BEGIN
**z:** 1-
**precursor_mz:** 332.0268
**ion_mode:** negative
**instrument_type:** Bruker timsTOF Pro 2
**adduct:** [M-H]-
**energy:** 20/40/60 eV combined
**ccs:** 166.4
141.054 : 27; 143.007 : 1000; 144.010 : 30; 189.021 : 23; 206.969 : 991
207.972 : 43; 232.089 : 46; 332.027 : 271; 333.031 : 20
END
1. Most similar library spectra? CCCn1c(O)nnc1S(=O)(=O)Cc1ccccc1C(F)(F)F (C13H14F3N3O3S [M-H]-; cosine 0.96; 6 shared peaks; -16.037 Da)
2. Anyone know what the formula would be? C12H13ClFN3O3S
3. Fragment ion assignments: 206.969 C7H5ClFO2S-, 143.007 C7H5ClF-
4. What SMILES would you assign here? CCCn1c(O)nnc1S(=O)(=O)Cc1ccc(F)cc1Cl
